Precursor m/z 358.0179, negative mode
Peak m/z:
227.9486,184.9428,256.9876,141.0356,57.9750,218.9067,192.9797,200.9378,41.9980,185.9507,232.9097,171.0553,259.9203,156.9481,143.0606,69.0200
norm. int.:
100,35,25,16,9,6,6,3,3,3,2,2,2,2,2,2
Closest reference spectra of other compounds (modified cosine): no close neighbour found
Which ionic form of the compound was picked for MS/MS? [M-H]-
What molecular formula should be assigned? C14H15Cl2N3O2S
Double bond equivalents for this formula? 8
Proposed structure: CCOc1c(Cl)cc(C(=O)Nc2nnc(C(C)C)s2)cc1Cl
Compound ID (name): 3,5-dichloro-4-ethoxy-N-(5-isopropyl-1,3,4-thiadiazol-2-yl)benzamide
Instrument: Orbitrap ID-X
Which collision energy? 60% (normalized)
